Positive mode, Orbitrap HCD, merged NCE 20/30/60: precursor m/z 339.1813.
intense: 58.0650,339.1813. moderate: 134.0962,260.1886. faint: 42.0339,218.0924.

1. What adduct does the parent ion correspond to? [M+H]+
2. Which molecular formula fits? C19H22N4O2
3. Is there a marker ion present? 58.0650 = dimethyliminium
4. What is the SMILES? CN(C)Cc1noc2ccc(NC(=O)NCCc3ccccc3)cc12
